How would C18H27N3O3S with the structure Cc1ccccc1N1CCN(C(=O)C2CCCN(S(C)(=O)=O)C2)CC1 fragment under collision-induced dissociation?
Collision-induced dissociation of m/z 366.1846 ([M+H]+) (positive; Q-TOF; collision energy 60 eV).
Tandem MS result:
> 30 %: [84.081, 134.097]
5–30 %: [82.065, 83.073, 91.054, 108.012, 115.054, 118.065, 119.073, 120.080, 162.059, 177.139]
≤ 5 %: [68.049, 117.057, 117.070, 132.081, 146.096, 175.123]
